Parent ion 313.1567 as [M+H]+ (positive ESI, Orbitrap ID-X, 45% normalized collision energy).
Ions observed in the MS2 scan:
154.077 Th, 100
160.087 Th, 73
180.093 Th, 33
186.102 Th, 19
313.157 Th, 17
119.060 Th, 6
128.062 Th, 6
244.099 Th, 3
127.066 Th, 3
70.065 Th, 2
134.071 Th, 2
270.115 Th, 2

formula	C16H17FN6
rdbe	11
smiles	Cc1ncnc(N2CCN(c3nc4ccccc4[nH]3)CC2)c1F
